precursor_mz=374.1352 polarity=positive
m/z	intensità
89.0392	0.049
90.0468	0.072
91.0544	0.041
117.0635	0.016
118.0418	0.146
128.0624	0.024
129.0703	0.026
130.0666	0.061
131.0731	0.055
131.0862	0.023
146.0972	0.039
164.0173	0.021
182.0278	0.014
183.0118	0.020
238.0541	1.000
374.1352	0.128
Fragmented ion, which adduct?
[M+H]+
Formula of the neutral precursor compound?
C16H21F2N3O3S
Which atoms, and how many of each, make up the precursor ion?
C16H22F2N3O3S+
SMILES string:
Cc1ccc(S(=O)(=O)NC2CC2)cc1C(=O)N1CCNCC1C(F)F
Record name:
N-cyclopropyl-3-[2-(difluoromethyl)piperazine-1-carbonyl]-4-methylbenzene-1-sulfonamide
Which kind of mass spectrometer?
Bruker timsTOF Pro 2
CE:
20/40/60 eV combined
Collision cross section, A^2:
192.0
